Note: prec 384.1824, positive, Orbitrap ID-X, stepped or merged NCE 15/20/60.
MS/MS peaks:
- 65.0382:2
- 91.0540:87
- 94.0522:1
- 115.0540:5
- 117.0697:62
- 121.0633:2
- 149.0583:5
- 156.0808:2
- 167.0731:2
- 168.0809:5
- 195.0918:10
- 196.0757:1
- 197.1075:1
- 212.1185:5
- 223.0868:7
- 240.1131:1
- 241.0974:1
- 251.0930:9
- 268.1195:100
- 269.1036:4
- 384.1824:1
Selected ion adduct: [M+H]+. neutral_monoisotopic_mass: 383.1746. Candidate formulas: C20H30FNOS2 (-0.4 ppm), C23H21N5O (+1.3 ppm), C14H30ClN5O3S (-1.7 ppm), C19H26FNO6 (+1.8 ppm), C15H31ClN3O4P (+2.7 ppm); 34 CHNOPSFCl formulas within 5 ppm. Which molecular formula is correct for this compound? C23H21N5O. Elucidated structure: O=C(NC1CCc2ccccc21)c1nnn(Cc2ccccc2)c1-n1cccc1.
